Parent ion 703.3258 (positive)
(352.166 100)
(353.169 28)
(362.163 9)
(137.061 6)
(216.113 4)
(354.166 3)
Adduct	[2M+H]+
Neutral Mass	351.1583
Formula	C20H21N3O3
Groups	amide, phenol, methoxy, benzene ring, pyridine
Smiles	c1(O)ccc(CN(C(=O)Cc2c[nH]c3ncccc23)C2CC2)cc1OC
Name	N-cyclopropyl-N-[(4-hydroxy-3-methoxyphenyl)methyl]-2-{1H-pyrrolo[2,3-b]pyridin-3-yl}acetamide
Instrument	Bruker timsTOF Pro 2
Collision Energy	stepped 20/40/60 eV
Ccs	251.7
